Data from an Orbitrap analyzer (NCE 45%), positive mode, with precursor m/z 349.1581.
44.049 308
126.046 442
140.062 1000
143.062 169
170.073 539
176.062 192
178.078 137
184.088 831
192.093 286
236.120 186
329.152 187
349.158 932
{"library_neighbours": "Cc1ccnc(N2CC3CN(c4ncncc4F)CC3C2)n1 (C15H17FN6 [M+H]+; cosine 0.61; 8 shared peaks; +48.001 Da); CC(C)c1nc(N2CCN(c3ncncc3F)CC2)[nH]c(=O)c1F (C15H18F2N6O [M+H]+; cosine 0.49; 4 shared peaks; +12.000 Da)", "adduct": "[M+H]+", "candidate_formulas": "C16H18F2N6O (-0.6 ppm), C19H17FN6 (+2.7 ppm), C13H24F4N2O2S (+3.9 ppm); 36 CHNOPSFCl formulas within 5 ppm", "formula": "C16H18F2N6O", "neutral_losses": "FH (hydrogen fluoride) to 329.152", "groups": "pyrrolidine, pyrimidine, aryl fluoride", "smiles": "CCc1nc(N2CC3CN(c4ncc(F)cn4)CC3C2)[nH]c(=O)c1F"}
